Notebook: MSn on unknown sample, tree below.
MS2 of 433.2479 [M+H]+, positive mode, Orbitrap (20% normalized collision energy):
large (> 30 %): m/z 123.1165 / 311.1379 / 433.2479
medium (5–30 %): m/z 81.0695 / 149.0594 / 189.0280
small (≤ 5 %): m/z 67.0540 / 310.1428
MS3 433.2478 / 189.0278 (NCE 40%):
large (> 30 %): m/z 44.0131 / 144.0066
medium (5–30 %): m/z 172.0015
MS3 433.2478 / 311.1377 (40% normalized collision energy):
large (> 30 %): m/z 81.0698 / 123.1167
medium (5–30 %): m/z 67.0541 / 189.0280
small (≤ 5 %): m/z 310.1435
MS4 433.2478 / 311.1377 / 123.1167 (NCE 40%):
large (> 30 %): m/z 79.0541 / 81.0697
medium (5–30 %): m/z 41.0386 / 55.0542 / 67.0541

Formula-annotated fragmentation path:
C22H33F4N2O2+, minus C18H28 gives C4H5F4N2O2+
C22H33F4N2O2+, minus C9H14 gives C13H19F4N2O2+, minus C4H4F4N2O2 gives C9H15+
1. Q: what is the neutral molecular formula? C22H32F4N2O2
2. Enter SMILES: CC(NC(=O)C(F)(F)C(F)(F)C(=O)NC(C)C1CC2CCC1C2)C1CC2CCC1C2
